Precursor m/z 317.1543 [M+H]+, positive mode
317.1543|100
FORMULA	C15H20N6S
INSTRUMENT	Orbitrap ID-X
COLLISION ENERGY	NCE 20%
